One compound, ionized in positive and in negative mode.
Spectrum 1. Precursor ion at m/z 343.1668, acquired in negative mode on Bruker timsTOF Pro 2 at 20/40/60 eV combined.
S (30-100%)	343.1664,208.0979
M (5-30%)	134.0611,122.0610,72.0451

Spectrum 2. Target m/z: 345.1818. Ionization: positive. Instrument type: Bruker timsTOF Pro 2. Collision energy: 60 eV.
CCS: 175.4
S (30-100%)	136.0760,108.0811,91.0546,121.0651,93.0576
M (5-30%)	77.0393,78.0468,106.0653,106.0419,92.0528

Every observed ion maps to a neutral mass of 344.1741 from 343.1668 as [M-H]-; 344.1745 from 345.1818 as [M+H]+.
Q: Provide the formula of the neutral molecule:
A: C19H24N2O4
Q: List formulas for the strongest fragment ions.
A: from the [M+H]+ precursor, 136.0760 C8H10NO+, 121.0651 C8H9O+, 108.0811 C7H10N+, 93.0576 C6H7N+, 91.0546 C7H7+
Q: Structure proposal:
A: COc1cccc(COC(C)C(=O)NCc2c(C)cc(C)[nH]c2=O)c1
Q: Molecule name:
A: N-[(4,6-dimethyl-2-oxo-1,2-dihydropyridin-3-yl)methyl]-2-[(3-methoxyphenyl)methoxy]propanamide
